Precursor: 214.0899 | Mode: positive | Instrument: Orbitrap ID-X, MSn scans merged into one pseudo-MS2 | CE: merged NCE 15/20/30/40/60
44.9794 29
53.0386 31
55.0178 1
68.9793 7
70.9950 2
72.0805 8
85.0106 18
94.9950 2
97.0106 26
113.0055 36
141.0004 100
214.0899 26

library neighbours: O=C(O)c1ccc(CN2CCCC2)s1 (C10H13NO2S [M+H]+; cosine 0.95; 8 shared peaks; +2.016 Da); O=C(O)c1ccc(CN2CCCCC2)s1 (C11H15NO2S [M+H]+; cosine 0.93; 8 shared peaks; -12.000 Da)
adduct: [M+H]+
formula: C10H15NO2S
fragments: 141.0004 C6H5O2S+; 113.0055 C5H5OS+; 97.0106 C5H5S+; 85.0106 C4H5S+; 53.0386 C4H5+
rdbe: 4
smiles: CCN(CC)Cc1ccc(C(=O)O)s1
name: 5-[(diethylamino)methyl]thiophene-2-carboxylic acid
